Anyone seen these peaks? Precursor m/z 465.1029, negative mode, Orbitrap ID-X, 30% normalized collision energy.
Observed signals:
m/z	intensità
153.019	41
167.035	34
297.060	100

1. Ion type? [M-H]-
2. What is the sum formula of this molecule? C21H22O12
3. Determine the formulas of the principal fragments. 297.060 C13H13O8-; 167.035 C8H7O4-; 153.019 C7H5O4-
4. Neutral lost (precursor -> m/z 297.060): C8H8O4
5. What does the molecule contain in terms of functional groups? carboxylic acid, ester, phenol, alcohol, methoxy, glycoside, benzene ring
6. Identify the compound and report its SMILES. COc1cc(C(=O)O)ccc1OC1OC(COC(=O)c2ccc(O)c(O)c2)C(O)C(O)C1O
